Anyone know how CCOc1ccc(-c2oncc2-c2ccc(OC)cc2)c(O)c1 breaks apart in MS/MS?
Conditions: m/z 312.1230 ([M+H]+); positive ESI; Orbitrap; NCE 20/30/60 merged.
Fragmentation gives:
high [above 30% of base peak]: 137.0230,165.0546,312.1226 [C18H18NO4+]
mid [5-30%]: 81.0331 [C5H5O+],121.0645 [C8H9O+],134.0597 [C8H8NO+],135.0437 [C8H7O2+],147.0677 [C9H9NO+],148.0390 [C8H6NO2+],176.0708 [C10H10NO2+],225.0787 [C14H11NO2+],240.0655 [C14H10NO3+],268.0966 [C16H14NO3+],283.1216,284.0927 [C16H14NO4+],284.1291 [C17H18NO3+]
